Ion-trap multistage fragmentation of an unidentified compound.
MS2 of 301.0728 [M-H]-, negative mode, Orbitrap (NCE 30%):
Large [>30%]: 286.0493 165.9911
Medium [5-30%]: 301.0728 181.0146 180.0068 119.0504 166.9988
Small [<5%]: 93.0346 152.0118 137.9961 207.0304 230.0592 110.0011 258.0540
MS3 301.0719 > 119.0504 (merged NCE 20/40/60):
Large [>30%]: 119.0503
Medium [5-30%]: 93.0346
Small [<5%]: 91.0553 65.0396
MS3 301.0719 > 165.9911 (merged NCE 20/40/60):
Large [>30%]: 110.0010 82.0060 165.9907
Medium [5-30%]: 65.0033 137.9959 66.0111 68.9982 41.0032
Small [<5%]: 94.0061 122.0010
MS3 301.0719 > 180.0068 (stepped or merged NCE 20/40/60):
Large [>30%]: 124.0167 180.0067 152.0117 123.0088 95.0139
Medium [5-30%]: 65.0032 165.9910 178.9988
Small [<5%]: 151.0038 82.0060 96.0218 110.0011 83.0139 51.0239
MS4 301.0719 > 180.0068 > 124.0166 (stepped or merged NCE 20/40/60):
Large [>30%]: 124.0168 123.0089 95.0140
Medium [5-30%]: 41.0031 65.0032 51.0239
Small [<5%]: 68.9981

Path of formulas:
C16H13O6- -(C8H6O5)-> C8H7O-
C16H13O6- -(C9H11O)-> C7H2O5-
C16H13O6- -(C8H9O)-> C8H4O5- -(C2O2)-> C6H4O3-
What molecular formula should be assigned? C16H14O6
Common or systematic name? 6-Methoxynaringenin
Connectivity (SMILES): COc1c(O)cc2c(c1O)C(=O)CC(c1ccc(O)cc1)O2
